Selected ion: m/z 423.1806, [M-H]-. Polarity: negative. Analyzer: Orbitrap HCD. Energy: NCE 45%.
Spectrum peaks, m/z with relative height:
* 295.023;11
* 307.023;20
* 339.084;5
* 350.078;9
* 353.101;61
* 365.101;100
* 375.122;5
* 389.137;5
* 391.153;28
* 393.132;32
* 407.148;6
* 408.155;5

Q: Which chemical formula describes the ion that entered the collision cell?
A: C25H27O6-
Q: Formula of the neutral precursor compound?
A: C25H28O6
Q: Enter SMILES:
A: COc1cc2oc3cc(O)c(OC)c(CC=C(C)C)c3c(=O)c2c(O)c1CC=C(C)C
Q: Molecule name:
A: beta-Mangostin
Q: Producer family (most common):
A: Clusiaceae
